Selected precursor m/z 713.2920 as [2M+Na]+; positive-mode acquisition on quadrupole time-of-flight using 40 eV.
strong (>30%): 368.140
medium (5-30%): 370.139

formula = C18H23N3O2S
